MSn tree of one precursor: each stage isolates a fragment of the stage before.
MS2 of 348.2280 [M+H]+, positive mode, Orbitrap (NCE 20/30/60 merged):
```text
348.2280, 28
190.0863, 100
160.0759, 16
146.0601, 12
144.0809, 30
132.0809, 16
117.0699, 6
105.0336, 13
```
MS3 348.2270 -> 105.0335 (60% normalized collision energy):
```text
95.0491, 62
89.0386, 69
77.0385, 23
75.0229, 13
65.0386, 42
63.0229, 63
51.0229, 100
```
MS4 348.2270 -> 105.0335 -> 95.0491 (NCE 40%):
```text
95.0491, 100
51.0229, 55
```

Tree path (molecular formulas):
C19H30N3O3+ -(C12H25N3O2)-> C7H5O+
From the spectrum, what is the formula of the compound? C19H29N3O3
Top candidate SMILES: CC(C)(O)CN1CCN(C(=O)c2ccccc2N2CCOCC2)CC1
